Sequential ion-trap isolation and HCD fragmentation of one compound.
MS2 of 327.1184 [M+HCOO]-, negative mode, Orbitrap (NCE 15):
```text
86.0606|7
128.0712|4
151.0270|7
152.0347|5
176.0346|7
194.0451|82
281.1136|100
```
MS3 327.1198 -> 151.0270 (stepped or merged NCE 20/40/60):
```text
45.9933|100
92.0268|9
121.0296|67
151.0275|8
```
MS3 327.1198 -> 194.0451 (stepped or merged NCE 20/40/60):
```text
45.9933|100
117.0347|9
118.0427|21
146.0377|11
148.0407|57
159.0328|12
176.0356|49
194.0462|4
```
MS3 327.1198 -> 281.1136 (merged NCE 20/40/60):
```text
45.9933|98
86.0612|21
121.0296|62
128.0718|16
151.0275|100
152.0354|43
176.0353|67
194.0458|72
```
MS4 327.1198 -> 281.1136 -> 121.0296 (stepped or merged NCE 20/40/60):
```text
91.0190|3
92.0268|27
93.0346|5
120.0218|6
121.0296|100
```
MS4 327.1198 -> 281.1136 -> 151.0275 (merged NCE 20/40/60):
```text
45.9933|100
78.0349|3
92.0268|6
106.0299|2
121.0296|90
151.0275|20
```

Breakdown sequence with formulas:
C14H19N2O7- -(C7H14NO4)-> C7H5NO3-
C14H19N2O7- -(C5H11NO3)-> C9H8NO4-
C14H19N2O7- -(CH2O2)-> C13H17N2O5- -(C6H12N2O3)-> C7H5O2-
C14H19N2O7- -(CH2O2)-> C13H17N2O5- -(C6H12NO2)-> C7H5NO3-
Q: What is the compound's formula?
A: C13H18N2O5
Q: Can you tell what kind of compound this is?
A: Benzenoids / Benzene and substituted derivatives
Q: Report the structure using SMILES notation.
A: CC(C)C(=O)NC(CO)C(O)c1ccc([N+](=O)[O-])cc1
Q: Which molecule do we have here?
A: Corynecin III
